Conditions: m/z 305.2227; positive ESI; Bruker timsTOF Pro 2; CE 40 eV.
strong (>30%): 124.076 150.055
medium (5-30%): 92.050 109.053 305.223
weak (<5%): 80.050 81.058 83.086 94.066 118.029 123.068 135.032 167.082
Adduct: [M+H]+
Formula: C18H28N2O2
Smiles: COc1ccc(CC(=O)NC2CCCC(C(C)C)CC2)nc1
